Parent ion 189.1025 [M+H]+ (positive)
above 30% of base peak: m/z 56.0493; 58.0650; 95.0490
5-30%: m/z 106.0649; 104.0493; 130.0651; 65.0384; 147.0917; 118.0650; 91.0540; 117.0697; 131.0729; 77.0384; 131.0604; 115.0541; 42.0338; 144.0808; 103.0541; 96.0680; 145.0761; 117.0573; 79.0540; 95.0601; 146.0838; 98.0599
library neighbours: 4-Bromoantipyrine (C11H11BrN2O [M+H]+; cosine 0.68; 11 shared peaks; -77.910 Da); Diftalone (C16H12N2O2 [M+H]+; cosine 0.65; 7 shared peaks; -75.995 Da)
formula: C11H12N2O
fragments: 147.0917 C9H11N2+; 131.0604 C8H7N2+; 77.0384 C6H5+
groups: benzene ring; pyrazole
smiles: Cc1cc(=O)n(-c2ccccc2)n1C
name: antipyrine
main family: Hominidae
instrument: Orbitrap ID-X
collision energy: NCE 60
